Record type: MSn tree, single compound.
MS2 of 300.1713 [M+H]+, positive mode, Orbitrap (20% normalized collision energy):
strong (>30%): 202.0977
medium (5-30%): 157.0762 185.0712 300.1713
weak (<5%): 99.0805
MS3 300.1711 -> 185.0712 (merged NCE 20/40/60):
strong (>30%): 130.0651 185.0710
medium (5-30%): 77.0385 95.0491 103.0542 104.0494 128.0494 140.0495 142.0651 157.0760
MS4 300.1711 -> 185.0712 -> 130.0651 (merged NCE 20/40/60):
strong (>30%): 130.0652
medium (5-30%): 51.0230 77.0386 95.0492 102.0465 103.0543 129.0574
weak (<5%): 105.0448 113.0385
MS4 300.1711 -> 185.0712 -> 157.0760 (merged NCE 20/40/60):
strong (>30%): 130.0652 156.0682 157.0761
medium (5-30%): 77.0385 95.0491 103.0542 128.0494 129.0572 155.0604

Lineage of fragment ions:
C17H22N3O2+ -(C6H13NO)-> C11H9N2O+ -(C2HNO)-> C9H8N+
C17H22N3O2+ -(C6H13NO)-> C11H9N2O+ -(CO)-> C10H9N2+
1. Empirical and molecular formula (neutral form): C17H21N3O2
2. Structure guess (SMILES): c1ccccc1-n1cc(CC(=O)NC2(C)CCOCC2)cn1
